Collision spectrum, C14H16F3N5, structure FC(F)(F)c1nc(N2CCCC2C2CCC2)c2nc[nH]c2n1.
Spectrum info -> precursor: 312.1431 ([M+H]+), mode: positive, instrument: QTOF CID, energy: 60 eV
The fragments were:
[67.0547,19%] C5H7+,[77.0390,14%] C6H5+,[79.0547,32%] C6H7+,[81.0705,16%] C6H9+,[119.0358,100%] C5H3N4+,[142.0219,16%],[157.0324,13%],[169.0325,82%] C6H3F2N4+,[184.0441,25%] C6H4F2N5+,[188.0309,14%],[196.0438,42%] C7H4F2N5+,[216.0503,14%] C7H5F3N5+
Collision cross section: 165.6
